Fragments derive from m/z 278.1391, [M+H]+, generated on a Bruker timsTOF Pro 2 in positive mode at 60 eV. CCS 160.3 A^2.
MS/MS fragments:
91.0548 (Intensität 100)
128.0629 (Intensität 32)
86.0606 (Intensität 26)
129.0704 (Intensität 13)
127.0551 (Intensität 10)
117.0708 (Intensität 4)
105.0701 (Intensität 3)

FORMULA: C15H19NO4
SMILES: O=C(O)C1COCCN1C(=O)CCCc1ccccc1
